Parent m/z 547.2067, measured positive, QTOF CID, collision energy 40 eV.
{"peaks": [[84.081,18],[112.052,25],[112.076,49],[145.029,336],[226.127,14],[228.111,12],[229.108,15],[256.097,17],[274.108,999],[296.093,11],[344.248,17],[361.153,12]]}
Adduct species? [2M+H]+. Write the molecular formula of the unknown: C15H15NO4. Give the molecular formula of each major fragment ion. 274.108 C15H16NO4+, 145.029 C9H5O2+, 112.076 C6H10NO+. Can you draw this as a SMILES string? c1ccc2c(C(=O)N3CCC(C(=O)O)CC3)coc2c1.
